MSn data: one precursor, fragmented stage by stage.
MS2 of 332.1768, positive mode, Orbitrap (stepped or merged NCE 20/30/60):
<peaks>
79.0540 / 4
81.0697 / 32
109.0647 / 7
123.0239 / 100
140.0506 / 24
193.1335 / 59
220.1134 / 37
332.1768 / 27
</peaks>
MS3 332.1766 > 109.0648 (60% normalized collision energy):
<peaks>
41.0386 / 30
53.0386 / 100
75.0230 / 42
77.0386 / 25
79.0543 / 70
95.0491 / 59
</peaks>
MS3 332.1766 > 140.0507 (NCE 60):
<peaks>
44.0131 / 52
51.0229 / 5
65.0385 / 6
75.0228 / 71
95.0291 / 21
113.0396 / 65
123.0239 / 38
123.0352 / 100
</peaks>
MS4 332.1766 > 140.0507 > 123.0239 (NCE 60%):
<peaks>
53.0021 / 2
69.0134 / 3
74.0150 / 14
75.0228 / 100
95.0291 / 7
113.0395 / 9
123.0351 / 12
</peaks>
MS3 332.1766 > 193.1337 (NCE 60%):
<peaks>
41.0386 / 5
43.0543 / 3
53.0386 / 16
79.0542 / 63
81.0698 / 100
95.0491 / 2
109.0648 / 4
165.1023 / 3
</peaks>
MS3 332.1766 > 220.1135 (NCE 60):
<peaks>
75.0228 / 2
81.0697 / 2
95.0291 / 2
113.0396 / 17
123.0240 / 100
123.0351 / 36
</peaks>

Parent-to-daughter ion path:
C18H23FN3O2+ -(C11H14FN3O)-> C7H9O+
C18H23FN3O2+ -(C11H16N2O)-> C7H7FNO+ -(H3N)-> C7H4FO+
C18H23FN3O2+ -(C7H6FNO)-> C11H17N2O+
C18H23FN3O2+ -(C5H8N2O)-> C13H15FNO+
- Adduct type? [M+H]+
- MolecularFormula: C18H22FN3O2
- Which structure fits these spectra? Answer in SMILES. CC(C)c1noc(C2(NC(=O)c3ccccc3F)CCCCC2)n1
- Compound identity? 2-FLUORO-N-{1-[3-(PROPAN-2-YL)-1,2,4-OXADIAZOL-5-YL]CYCLOHEXYL}BENZAMIDE
